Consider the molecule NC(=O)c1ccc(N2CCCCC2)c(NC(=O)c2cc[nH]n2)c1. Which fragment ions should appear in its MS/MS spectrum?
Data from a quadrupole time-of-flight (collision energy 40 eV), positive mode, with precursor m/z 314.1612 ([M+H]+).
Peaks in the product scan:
(84.082,10), (95.025,100), (162.067,7), (164.083,7), (171.092,10), (173.108,39), (175.123,33), (177.139,77), (190.098,9), (201.103,11), (203.119,27), (214.098,61), (216.113,16), (218.130,41), (220.145,65), (229.097,8), (253.146,7), (279.124,11), (296.151,9), (297.136,44)
CCS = 176.0
